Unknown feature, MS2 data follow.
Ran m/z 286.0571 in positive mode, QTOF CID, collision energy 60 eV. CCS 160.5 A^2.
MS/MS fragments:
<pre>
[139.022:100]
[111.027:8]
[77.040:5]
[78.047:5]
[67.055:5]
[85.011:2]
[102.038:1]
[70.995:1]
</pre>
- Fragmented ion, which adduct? [M+H]+
- Deduce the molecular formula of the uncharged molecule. C12H15NO3S2
- Give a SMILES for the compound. S1CCC(NC(=O)c2cc(C)c(C)s2)(C(=O)O)C1
- So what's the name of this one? 3-(4,5-dimethylthiophene-2-amido)thiolane-3-carboxylic acid
